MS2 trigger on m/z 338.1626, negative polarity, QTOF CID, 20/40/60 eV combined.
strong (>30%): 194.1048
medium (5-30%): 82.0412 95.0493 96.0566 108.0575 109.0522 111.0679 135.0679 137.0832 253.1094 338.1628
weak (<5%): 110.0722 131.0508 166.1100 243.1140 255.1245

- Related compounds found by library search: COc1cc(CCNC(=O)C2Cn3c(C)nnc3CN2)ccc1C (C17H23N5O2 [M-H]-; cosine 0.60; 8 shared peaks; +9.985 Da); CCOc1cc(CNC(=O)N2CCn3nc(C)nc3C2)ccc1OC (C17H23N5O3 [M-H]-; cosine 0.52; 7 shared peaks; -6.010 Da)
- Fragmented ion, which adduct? [M-H]-
- Neutral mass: 339.1695
- Molecular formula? C18H21N5O2
- Parent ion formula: C18H20N5O2-
- Count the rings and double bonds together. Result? 11
- Functional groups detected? amide, tertiary amine, benzene ring, furan
- SMILES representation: CNC(=O)C1Cn2c(C)nnc2CN1Cc1c(C)oc2ccccc12
- What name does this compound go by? N,3-dimethyl-7-[(2-methyl-1-benzofuran-3-yl)methyl]-5H,6H,7H,8H-[1,2,4]triazolo[4,3-a]pyrazine-6-carboxamide
